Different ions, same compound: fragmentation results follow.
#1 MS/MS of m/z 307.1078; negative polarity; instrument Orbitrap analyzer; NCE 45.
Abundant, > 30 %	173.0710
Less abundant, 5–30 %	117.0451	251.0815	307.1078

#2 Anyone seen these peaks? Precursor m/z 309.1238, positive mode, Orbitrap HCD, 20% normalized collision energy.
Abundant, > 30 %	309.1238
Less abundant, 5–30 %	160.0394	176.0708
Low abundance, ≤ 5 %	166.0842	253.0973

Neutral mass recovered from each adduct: 308.1151 from 307.1078 as [M-H]-, 308.1165 from 309.1238 as [M+H]+.
So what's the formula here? C18H16N2O3. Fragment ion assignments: from the [M+H]+ precursor, 160.0394 C9H6NO2+. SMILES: CCC(=O)Nc1ccc(-c2nc3c(C)cccc3c(=O)o2)cc1.
